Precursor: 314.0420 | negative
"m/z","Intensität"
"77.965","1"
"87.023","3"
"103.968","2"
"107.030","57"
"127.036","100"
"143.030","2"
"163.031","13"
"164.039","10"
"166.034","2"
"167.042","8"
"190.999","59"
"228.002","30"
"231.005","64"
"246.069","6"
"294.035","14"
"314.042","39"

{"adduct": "[M-H]-", "candidate_formulas": "C12H11F2N3O3S (+1.1 ppm), C7H14F5N3OS2 (-1.8 ppm), C11H13ClF3NO4 (+2.4 ppm), C12H14FN3O2S2 (-5.9 ppm); 73 CHNOPSFCl formulas within 10 ppm", "formula": "C12H11F2N3O3S", "neutral_losses": "FH (hydrogen fluoride) to 294.035", "smiles": "c1(NS(=O)(=O)c2cc(F)c(C)cc2F)nnc(C2CC2)o1", "instrument": "Bruker timsTOF Pro 2", "collision_energy": "20/40/60 eV combined", "ccs": "167.7"}
